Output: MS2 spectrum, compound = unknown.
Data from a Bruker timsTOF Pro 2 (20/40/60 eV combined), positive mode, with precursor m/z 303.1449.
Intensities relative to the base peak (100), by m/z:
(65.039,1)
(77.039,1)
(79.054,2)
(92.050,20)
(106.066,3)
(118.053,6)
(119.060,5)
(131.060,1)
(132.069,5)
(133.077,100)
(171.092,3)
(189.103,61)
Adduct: [M+H]+
Neutral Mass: 302.1379
Precursor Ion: C15H19N4O3+
Fragments: 189.103 C11H13N2O+, 171.092 C11H11N2+, 133.077 C8H9N2+, 132.069 C8H8N2+, 119.060 C7H7N2+, 118.053 C7H6N2+, 92.050 C6H6N+
Formula: C15H18N4O3
Rdbe: 9
Groups: lactam, methoxy, aniline nitrogen, benzene ring
Smiles: c1ccc2c(c1)NC(=O)C(C)CN2Cc1nc(COC)no1
